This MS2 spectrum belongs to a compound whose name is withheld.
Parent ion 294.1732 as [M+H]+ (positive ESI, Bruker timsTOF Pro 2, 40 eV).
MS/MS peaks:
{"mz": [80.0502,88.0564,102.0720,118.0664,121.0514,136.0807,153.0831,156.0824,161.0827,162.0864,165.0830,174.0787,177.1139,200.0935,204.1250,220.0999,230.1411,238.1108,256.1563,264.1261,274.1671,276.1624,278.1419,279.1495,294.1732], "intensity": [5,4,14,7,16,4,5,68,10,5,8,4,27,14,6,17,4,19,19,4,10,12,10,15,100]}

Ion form [M+H]+; neutral M computed as 294.1732 - 1.0073 = 293.1659.
Searched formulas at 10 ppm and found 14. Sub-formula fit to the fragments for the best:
C11H21F2N5O2 -1.4 ppm, 54%
C14H20FN5O +2.5 ppm, 86%
C14H28FNS2 +4.1 ppm, 35%
C17H19N5 +6.4 ppm, 49%
The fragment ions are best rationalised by C14H20FN5O (delta +2.5 ppm, RDBE 7).
Annotated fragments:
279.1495 C13H18FN5O+, loss of a methyl radical (CH3)
238.1108 C10H13FN5O+, loss of butene (C4H8)
220.0999 C10H11FN5+, loss of C4H10O
177.1139 C9H13N4+, loss of C5H8FNO
121.0514 C5H5N4+, loss of C9H16FNO
Parts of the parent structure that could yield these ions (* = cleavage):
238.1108 *c1nnc2ccc(N3CC(F)CC3CO)nn12
220.0999 *CC1CC(F)CN1c1ccc2nnc(*)n2n1
177.1139 *c1ccc2nnc(C(C)(C)C)n2n1
121.0514 *c1ccc2nnc(*)n2n1
Assigned: [(2S,4S)-1-{3-tert-butyl-[1,2,4]triazolo[4,3-b]pyridazin-6-yl}-4-fluoropyrrolidin-2-yl]methanol / C14H20FN5O / CC(C)(C)c1nnc2ccc(N3CC(F)CC3CO)nn12
Stereo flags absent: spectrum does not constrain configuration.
